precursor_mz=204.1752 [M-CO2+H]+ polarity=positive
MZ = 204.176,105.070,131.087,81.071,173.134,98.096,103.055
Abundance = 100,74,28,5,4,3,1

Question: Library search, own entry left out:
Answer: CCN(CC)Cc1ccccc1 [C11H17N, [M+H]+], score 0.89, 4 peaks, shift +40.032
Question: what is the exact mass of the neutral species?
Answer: 247.1572
Question: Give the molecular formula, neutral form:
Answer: C15H21NO2
Question: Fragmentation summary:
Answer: 173.134 C13H17+; 131.087 C10H11+; 105.070 C8H9+; 81.071 C6H9+
Question: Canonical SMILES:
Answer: Cc1cccc(C2CCCCCN2CC(=O)O)c1
Question: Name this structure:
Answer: 2-[2-(3-methylphenyl)azepan-1-yl]acetic acid
Question: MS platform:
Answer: Bruker timsTOF Pro 2
Question: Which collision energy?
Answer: 20 eV
